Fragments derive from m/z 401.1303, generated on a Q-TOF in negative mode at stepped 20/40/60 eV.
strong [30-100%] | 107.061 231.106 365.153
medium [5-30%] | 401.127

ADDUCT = [M+Cl]-
CANDIDATE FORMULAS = C19H19FN6O (+1.3 ppm), C18H23F5O2 (-2.5 ppm), C19H27O5P (+3.5 ppm), C8H25Cl2FN10O (+9.6 ppm); 79 CHNOPSFCl formulas within 10 ppm
FORMULA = C19H19FN6O
FRAGMENTS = 365.153 C19H18FN6O-; 107.061 C6H7N2-
SMILES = Cc1ccncc1NC(=O)NC1CCc2nnc(-c3ccc(F)cc3)n2C1
